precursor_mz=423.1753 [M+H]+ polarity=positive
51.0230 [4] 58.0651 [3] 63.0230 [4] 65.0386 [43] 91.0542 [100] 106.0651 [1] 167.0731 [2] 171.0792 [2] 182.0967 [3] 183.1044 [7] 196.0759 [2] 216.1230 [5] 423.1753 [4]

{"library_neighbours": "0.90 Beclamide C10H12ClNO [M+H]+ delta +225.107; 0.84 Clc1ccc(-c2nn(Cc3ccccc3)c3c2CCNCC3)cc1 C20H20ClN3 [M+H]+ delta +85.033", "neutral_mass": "422.1664", "candidate_formulas": "C20H29ClF2O5 (+2.0 ppm), C24H23F5O (+2.6 ppm), C24H26N2O3S (+3.8 ppm); 88 CHNOPSFCl formulas within 5 ppm", "formula": "C24H26N2O3S", "fragments": "91.0542 C7H7+, 65.0386 C5H5+, 51.0230 C4H3+", "smiles": "CCCCN(Cc1ccccc1)C(=O)c1ccc(S(=O)(=O)Nc2ccccc2)cc1", "instrument": "Orbitrap ID-X, MSn scans merged into one pseudo-MS2", "collision_energy": "stepped or merged NCE 20/30/40/60"}
